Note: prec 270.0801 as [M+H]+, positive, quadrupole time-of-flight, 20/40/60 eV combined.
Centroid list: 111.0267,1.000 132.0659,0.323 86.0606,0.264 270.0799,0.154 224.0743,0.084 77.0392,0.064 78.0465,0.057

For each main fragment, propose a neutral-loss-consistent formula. 224.0743 C11H14NO2S+; 132.0659 C5H10NO3+; 111.0267 C6H7S+; 86.0606 C4H8NO+. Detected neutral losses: CH2O2 (formic acid (or H2O + CO)) to 224.0743. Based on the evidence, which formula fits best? C12H15NO4S. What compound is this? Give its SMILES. Cc1ccc(CC(=O)N2CCOC(C(=O)O)C2)s1.
